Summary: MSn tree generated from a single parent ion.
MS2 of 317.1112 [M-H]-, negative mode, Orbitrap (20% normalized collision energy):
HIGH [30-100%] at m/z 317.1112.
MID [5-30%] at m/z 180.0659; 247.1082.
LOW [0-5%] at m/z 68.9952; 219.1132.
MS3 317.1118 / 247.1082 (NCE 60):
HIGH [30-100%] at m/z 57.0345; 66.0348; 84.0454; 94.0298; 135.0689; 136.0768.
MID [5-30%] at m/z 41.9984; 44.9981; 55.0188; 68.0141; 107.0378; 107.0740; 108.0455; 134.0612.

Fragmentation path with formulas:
C14H16F3N2O3-, minus CHF3 gives C13H15N2O3-
Which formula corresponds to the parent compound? C14H17F3N2O3
Q: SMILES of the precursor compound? CC(C)c1ccc(C(=O)N2CCOC(C(F)(F)F)C2)c(=O)[nH]1
